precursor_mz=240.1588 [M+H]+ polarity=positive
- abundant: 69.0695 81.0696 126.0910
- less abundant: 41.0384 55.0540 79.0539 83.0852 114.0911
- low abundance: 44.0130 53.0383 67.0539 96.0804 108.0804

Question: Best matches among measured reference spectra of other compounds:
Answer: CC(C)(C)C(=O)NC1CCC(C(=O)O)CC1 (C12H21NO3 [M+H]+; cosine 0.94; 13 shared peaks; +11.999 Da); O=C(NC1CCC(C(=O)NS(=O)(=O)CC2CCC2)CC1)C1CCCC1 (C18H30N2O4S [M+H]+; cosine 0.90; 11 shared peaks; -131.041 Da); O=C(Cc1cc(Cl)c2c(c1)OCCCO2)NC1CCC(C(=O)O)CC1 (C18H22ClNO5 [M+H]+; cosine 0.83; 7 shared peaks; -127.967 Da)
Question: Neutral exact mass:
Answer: 239.1521
Question: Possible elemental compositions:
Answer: C8H22ClN5O (+1.0 ppm), C11H23F2NS (-1.7 ppm), C13H21NO3 (-2.6 ppm); 5 CHNOPSFCl formulas within 5 ppm
Question: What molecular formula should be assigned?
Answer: C13H21NO3
Question: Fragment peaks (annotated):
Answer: 126.0910 C7H12NO+, 81.0696 C6H9+, 69.0695 C5H9+
Question: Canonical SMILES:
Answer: C1CCCC1C(=O)NC1CCC(C(=O)O)CC1
Question: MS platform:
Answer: Orbitrap ID-X
Question: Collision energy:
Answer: NCE 60%
